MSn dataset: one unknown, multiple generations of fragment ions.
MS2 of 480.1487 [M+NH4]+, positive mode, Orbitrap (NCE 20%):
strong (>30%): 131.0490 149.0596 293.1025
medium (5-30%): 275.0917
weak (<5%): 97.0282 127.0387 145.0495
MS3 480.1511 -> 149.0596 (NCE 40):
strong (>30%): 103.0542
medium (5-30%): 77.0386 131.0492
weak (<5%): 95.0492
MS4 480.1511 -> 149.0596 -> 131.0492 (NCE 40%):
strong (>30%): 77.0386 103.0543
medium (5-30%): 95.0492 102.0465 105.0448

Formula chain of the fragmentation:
C22H26NO11+ -(C13H17NO9)-> C9H9O2+ -(H2O)-> C9H7O+
Question: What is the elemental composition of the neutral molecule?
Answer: C22H22O11
Question: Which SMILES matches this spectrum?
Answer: O=C(C=Cc1ccccc1)OCC1OC(OC(=O)c2cc(O)c(O)c(O)c2)C(O)C(O)C1O
Question: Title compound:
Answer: 1-O-Galloyl-6-O-cinnamoylglucose
